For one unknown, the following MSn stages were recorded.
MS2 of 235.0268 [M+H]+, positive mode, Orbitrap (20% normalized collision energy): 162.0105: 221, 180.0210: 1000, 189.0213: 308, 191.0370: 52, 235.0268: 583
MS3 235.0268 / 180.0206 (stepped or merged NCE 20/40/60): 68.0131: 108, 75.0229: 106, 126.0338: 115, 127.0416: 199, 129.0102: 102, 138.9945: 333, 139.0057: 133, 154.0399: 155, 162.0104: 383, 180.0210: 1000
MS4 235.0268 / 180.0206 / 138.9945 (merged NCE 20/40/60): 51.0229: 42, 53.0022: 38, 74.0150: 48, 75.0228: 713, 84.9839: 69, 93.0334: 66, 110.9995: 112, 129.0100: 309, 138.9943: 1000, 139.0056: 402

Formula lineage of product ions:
C11H8ClN2O2+, minus C2HNO gives C9H7ClNO+, minus C2H3N gives C7H4ClO+
{"formula": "C11H7ClN2O2", "smiles": "O=C(O)c1cc(-c2ccccc2Cl)ncn1"}
